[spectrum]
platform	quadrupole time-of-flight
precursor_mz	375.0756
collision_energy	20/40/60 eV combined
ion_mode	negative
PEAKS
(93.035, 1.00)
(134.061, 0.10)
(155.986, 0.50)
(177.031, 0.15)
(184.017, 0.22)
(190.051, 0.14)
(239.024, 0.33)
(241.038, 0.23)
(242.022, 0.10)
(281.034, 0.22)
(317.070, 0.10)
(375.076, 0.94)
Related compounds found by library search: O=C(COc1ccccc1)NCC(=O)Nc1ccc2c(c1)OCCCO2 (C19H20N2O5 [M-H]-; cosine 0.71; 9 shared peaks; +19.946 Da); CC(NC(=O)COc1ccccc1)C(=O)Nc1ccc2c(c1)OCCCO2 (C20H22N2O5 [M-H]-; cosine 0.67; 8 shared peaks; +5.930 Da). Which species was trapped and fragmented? [M-H]-. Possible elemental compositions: C18H17ClN2O5 (+0.7 ppm), C13H20ClF3N2O3S (-1.7 ppm), C13H26Cl2N2O2S2 (+4.3 ppm), C12H26ClN2O3PS2 (+4.7 ppm), C13H15ClF2N6O3 (-8.9 ppm); 166 CHNOPSFCl formulas within 10 ppm. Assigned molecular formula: C18H17ClN2O5. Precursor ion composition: C18H16ClN2O5-. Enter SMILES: c1cccc(OCC(=O)NCC(=O)Nc2cc3c(cc2Cl)OCCO3)c1.
